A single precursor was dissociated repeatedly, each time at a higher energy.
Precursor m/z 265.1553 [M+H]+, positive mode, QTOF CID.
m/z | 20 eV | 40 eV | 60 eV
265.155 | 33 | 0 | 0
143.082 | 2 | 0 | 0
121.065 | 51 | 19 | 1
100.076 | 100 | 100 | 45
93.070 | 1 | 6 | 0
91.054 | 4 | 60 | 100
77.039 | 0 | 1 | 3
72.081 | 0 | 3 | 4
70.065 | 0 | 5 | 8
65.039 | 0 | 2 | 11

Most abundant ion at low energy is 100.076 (C5H10NO+); at high energy it is 91.054 (C7H7+).
FRAGMENTS: 121.065 C8H9O+, 100.076 C5H10NO+, 91.054 C7H7+, 65.039 C5H5+
FORMULA: C14H20N2O3
SMILES: COc1ccccc1CNC(=O)CN1CCOCC1
